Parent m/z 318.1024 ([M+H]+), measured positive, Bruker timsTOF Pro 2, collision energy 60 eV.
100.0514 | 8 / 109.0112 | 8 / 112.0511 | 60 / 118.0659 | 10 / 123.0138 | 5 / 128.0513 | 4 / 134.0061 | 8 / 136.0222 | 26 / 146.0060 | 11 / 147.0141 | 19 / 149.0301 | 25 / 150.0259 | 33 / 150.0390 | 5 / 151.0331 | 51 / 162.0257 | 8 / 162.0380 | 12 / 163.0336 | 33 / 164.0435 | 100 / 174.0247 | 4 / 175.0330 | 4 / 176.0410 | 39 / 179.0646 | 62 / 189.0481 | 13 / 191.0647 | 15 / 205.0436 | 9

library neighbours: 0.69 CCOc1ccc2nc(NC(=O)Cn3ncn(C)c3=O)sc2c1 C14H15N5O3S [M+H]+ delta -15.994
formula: C14H15N5O2S
precursor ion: C14H16N5O2S+
fragments: 179.0646 C9H11N2S+, 151.0331 C7H7N2S+, 112.0511 C4H6N3O+
smiles: CCc1ccc2nc(NC(=O)Cn3ncn(C)c3=O)sc2c1
